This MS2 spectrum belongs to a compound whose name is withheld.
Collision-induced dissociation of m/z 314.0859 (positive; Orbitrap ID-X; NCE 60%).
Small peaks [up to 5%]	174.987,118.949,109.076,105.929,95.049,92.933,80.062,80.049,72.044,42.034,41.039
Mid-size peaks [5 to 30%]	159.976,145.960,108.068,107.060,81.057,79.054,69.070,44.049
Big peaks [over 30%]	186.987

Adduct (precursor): [M+H]+
Which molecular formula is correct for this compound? C13H20BrN3O
Suggested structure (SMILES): Cc1nn(CC(=O)N(C)C2CCCC2)c(C)c1Br
